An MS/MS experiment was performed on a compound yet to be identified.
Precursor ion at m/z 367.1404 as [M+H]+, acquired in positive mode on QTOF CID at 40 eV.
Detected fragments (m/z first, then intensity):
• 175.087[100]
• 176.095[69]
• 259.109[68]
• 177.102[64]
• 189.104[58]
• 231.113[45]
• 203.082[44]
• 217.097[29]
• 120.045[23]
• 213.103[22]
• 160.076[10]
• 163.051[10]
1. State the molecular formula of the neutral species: C19H18N4O4
2. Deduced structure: CN1C(=O)CCc2cc(NC(=O)CCc3nc(-c4ccco4)no3)ccc21
